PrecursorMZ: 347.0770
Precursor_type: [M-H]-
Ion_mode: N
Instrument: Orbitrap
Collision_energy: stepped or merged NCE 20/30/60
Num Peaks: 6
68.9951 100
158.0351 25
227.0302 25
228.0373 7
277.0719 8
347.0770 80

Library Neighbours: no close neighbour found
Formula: C16H11F3N4O2
Fragments: 277.0719 C15H9N4O2-, 68.9951 CF3-
Groups: amide; benzene ring; pyridine; trifluoromethyl
Smiles: Cc1ccc(-c2noc(-c3ccccc3NC(=O)C(F)(F)F)n2)cn1
